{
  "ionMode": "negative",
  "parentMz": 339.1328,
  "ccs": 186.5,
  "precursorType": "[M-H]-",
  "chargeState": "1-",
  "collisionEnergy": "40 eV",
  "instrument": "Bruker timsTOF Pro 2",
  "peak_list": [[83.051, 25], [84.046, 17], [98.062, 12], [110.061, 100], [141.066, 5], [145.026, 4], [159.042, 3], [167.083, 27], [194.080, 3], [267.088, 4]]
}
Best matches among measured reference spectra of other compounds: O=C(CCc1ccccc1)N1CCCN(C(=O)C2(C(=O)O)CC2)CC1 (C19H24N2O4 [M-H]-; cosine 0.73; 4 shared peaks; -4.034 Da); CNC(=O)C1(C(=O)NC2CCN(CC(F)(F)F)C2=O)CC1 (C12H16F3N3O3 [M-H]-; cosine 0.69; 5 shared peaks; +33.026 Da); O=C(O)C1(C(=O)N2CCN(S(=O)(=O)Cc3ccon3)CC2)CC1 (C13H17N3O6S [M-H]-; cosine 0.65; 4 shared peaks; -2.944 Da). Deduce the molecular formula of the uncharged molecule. C17H19F3N2O2. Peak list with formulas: 167.083 C8H11N2O2-, 110.061 C6H8NO-, 83.051 C5H7O-. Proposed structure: CNC(=O)C1(C(=O)NC2CC(c3ccc(C(F)(F)F)cc3)C2)CC1.
